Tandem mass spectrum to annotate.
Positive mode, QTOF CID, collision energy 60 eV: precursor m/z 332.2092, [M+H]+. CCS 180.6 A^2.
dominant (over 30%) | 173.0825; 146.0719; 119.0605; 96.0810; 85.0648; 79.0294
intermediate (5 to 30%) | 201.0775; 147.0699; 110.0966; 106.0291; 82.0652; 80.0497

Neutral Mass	331.2008
Precursor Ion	C17H26N5O2+
Fragments	146.0719 C8H8N3+, 96.0810 C6H10N+, 79.0294 C4H3N2+
Formula	C17H25N5O2
Rdbe	8
Groups	methoxy, tertiary amine, piperidine
Name	2-{5-[4-methoxy-1-(3-methylbutyl)piperidin-4-yl]-1,2,4-oxadiazol-3-yl}pyrazine
Smiles	n1ccncc1-c1noc(C2(OC)CCN(CCC(C)C)CC2)n1
